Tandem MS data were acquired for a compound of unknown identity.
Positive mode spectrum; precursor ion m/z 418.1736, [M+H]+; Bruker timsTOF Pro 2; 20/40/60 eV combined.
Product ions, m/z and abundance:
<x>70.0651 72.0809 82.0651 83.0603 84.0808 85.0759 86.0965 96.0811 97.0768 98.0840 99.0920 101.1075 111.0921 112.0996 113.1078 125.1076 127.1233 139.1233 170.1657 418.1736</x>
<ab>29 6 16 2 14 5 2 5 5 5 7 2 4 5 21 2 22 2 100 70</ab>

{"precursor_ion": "C17H24ClF3N7+", "formula": "C17H23ClF3N7", "groups": "tertiary amine, benzene ring, trifluoromethyl, aryl chloride", "smiles": "CN1CCN(C)CCN(Cc2nnnn2-c2ccc(Cl)cc2C(F)(F)F)CC1", "name": "1-({1-[4-chloro-2-(trifluoromethyl)phenyl]-1H-1,2,3,4-tetrazol-5-yl}methyl)-4,7-dimethyl-1,4,7-triazonane"}
